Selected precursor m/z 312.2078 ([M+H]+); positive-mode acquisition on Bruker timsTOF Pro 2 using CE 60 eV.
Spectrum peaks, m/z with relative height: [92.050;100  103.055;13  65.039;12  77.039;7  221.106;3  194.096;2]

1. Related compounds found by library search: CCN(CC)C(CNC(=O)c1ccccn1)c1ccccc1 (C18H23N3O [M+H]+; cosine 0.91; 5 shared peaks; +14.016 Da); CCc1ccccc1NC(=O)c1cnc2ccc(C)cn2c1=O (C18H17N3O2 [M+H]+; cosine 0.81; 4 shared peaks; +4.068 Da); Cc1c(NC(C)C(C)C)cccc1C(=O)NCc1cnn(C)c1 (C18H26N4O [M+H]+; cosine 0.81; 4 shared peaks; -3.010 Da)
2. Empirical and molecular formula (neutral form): C19H25N3O
3. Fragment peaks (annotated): 103.055 C8H7+; 92.050 C6H6N+; 77.039 C6H5+; 65.039 C5H5+
4. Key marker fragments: 77.039 = phenyl
5. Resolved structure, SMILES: CCN(CC)C(CNC(=O)c1cccc(C)n1)c1ccccc1
6. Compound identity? N-[2-(diethylamino)-2-phenylethyl]-6-methylpyridine-2-carboxamide
